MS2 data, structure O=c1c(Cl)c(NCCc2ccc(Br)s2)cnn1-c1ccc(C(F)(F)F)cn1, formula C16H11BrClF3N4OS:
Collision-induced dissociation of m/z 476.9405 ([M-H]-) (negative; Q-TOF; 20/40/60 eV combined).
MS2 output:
strong (>30%): 78.9189 476.9398
medium (5-30%): 214.0343 226.0248 265.0327 266.0397 289.0108
weak (<5%): 210.0269 214.0387 238.0229 246.0363 265.0373 266.0478 289.0177
